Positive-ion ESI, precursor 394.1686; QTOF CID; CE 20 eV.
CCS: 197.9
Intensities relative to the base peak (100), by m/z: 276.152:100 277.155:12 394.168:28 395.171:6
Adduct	[M+H]+
Formula	C21H20FN5O2
Fragments	276.152 C15H19FN3O+
Smiles	Cc1nn(-c2ccccc2F)c(C)c1C1COCCN1C(=O)c1ccc(C#N)[nH]1
